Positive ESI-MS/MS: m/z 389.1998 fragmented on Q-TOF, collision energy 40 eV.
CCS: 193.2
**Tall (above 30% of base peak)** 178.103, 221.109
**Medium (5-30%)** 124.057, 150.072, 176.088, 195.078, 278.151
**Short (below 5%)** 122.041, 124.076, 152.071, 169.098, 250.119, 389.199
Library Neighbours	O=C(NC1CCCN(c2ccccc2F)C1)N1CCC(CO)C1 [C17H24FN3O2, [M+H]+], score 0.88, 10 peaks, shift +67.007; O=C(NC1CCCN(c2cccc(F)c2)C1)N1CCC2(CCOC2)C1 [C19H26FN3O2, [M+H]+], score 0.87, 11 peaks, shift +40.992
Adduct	[M+H]+
Formula	C20H25FN4O3
Groups	imide; aniline nitrogen; urea; benzene ring; piperidine; pyrrolidine; aryl fluoride
Smiles	CC12CN(C(=O)NC3CCN(c4ccc(F)cc4)CC3)CC1(C)C(=O)NC2=O
Name	N-[1-(4-fluorophenyl)piperidin-4-yl]-3a,6a-dimethyl-4,6-dioxo-octahydropyrrolo[3,4-c]pyrrole-2-carboxamide
